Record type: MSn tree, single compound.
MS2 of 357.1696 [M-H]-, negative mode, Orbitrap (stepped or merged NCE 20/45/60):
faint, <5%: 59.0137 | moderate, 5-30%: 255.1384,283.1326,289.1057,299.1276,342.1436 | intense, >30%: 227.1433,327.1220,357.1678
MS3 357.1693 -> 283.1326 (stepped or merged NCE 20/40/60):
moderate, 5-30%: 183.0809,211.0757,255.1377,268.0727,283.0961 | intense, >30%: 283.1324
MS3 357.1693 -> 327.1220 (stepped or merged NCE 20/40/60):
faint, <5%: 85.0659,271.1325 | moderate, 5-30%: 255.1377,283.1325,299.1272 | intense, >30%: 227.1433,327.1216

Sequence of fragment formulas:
C21H25O5- -(C3H6O2)-> C18H19O3-
C21H25O5- -(C2H6)-> C19H19O5-
Molecular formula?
C21H26O5
Can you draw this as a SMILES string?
COc1c2cc(c(O)c1OC)-c1cc(ccc1O)CCC(O)CCCC2
